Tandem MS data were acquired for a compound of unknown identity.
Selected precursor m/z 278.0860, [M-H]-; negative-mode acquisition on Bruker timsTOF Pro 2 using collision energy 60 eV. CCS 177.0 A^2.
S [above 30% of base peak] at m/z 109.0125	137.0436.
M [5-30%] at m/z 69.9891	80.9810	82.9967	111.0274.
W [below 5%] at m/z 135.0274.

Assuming [M-H]-, subtracting the adduct gives 278.0860 + 1.0073 = 279.0933 Da for the neutral.
Got 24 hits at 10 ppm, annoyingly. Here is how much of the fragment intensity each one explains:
C14H17NO3S +1.3 ppm, 100%
C12H19F2NS2 +2.1 ppm, 100%
C11H18FNO4S -2.8 ppm, 100%
C12H14FN5S -7.6 ppm, 100%
Candidates C14H17NO3S and C12H19F2NS2 explain the spectrum equally; C14H17NO3S is correct (+1.3 ppm, RDBE 7).
Working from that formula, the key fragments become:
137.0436 C8H9S-, loss of C6H7NO3
111.0274 C6H7S-, loss of C8H9NO3
109.0125 C6H5S-, loss of C8H11NO3
82.9967 C4H3S-, loss of C10H13NO3
80.9810 C4HS-, loss of C10H15NO3
These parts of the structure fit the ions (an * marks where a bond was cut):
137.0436 *c1cc2c(s1)CCCC2
So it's O=C(O)C1CCN(C(=O)c2cc3c(s2)CCCC3)C1, which fits C14H17NO3S.
